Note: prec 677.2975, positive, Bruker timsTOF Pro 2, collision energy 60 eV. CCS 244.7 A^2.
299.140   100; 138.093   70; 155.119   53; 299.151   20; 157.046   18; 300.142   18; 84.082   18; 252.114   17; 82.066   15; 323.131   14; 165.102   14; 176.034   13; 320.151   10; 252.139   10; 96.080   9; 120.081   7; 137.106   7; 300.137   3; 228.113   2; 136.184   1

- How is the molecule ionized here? [2M+H]+
- Formula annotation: C17H20F2N2O3
- Functional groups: amide, lactam, benzene ring
- Assigned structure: O=C(Cc1ccccc1OC(F)F)NC1CCC(=O)NC12CCC2
